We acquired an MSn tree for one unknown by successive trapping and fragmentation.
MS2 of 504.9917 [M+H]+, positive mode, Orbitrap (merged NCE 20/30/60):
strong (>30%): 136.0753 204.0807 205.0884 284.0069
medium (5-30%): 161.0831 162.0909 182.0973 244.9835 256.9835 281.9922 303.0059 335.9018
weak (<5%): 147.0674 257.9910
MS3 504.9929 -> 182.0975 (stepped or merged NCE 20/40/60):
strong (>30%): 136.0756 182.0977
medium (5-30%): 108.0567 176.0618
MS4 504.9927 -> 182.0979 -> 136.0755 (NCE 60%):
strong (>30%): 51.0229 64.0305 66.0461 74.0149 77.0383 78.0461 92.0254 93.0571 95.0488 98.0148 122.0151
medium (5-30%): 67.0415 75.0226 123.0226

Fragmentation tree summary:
C22H20Br2FN2O+ -(C12H7Br2N)-> C10H13FNO+ -(C2H3F)-> C8H10NO+
1. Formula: C22H19Br2FN2O
2. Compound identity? P7C3-A20
3. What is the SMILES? COc1cccc(NCC(F)Cn2c3ccc(Br)cc3c3cc(Br)ccc32)c1
